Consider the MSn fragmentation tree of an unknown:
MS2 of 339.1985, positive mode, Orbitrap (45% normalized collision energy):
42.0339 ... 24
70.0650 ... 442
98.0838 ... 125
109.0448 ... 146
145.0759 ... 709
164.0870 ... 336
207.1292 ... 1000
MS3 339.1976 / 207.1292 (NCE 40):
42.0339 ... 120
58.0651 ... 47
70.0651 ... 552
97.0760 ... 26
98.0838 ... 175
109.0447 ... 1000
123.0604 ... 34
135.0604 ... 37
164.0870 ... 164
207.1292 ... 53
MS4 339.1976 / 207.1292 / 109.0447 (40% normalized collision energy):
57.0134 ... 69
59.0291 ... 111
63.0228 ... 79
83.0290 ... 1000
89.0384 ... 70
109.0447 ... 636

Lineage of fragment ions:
C20H24FN4+, minus C8H8N2 gives C12H16FN2+, minus C5H10N2 gives C7H6F+
adduct: [M+H]+
formula: C20H23FN4
smiles: C1CN(Cc2nc3ccccc3n2C)CCN1Cc1cccc(F)c1
